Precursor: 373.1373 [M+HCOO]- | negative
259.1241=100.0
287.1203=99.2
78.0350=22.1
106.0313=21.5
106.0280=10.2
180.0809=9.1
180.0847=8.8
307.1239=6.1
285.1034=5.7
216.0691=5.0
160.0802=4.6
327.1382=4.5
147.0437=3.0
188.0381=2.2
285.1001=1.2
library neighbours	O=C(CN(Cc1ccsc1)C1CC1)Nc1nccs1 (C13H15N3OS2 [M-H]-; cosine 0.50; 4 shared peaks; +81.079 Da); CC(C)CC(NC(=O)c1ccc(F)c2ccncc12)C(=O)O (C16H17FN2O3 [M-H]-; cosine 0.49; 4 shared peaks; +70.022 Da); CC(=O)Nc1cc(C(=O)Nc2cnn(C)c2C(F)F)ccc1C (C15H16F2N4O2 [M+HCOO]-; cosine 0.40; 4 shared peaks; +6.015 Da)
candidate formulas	C14H24N4OS2 (-0.2 ppm), C16H19F3N2O2 (-2.3 ppm), C8H22Cl2N10 (-4.6 ppm); 49 CHNOPSFCl formulas within 10 ppm
formula	C16H19F3N2O2
fragments	287.1203 C16H16FN2O2-, 259.1241 C15H16FN2O-, 78.0350 C5H4N-
smiles	O=C(NCC1CC(F)(F)C1)c1ccc(N2CCOCC2)c(F)c1
instrument	Bruker timsTOF Pro 2
collision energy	40 eV
ccs	192.8
